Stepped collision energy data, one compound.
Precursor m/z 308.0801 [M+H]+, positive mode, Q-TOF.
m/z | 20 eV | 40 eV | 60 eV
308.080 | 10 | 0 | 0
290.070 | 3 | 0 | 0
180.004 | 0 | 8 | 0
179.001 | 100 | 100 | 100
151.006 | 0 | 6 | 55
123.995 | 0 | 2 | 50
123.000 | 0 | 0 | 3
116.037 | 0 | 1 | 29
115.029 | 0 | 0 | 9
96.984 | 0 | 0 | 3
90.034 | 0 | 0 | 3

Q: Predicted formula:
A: C14H14ClN3O3
Q: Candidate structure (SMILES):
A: O=C(O)C1CCCN(C(=O)c2cnn3cccc(Cl)c23)C1
